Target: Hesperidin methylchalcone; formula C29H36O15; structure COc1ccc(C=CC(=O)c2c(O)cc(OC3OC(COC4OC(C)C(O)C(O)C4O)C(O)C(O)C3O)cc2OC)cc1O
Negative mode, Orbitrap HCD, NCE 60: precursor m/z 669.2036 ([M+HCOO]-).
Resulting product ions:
msms <- data.frame(MZ = c(136.017, 151.004, 152.011, 164.011, 285.040, 299.055, 300.063, 315.086),
  rel = c(18, 18, 14, 100, 18, 11, 28, 86),
  label = c("C7H4O3-", NA, "C7H4O4-", "C8H4O4-", "C15H9O6-", "C16H11O6-", "C16H12O6-", "C17H15O6-"))
